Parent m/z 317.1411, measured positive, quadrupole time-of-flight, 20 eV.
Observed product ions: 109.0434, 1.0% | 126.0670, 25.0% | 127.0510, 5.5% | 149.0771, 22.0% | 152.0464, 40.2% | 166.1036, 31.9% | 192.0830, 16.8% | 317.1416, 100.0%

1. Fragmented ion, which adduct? [M+H]+
2. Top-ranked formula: C16H17FN4O2
3. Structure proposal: COc1nccc(NC(=O)N2CCCC2c2ccc(F)cc2)n1
